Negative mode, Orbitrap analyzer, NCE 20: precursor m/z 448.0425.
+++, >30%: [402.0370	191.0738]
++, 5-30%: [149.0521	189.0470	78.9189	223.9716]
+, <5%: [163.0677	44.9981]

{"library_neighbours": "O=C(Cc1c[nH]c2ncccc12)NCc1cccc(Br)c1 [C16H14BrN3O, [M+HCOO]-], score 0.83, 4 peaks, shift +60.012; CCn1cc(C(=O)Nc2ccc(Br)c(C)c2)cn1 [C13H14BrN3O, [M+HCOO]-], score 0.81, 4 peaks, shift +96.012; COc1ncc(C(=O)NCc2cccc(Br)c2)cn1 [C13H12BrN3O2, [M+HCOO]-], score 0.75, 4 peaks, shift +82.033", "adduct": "[M+HCOO]-", "neutral_mass": "403.0444", "formula": "C17H15BrFN5O", "precursor_ion": "C18H16BrFN5O3-", "fragments": "402.0370 C17H14BrFN5O-, 191.0738 C9H8FN4-, 189.0470 C10H6FN2O-, 78.9189 Br-", "diagnostic_ions": "78.9189 = bromide", "smiles": "Cc1ccc(NC(=O)c2nnn(Cc3ccc(F)cc3)c2N)c(Br)c1"}
